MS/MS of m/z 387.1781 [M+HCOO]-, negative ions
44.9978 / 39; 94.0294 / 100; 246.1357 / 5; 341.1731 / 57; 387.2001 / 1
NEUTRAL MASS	342.1804
FORMULA	C17H22N6O2
FRAGMENTS	341.1731 C17H21N6O2-, 246.1357 C12H16N5O-, 94.0294 C5H4NO-
RDBE	10
SMILES	Cc1nc2n(n1)CC(NC(=O)N1CCC(Oc3ccncc3)C1)CC2
INSTRUMENT	Orbitrap ID-X
COLLISION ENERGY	stepped or merged NCE 15/20/60
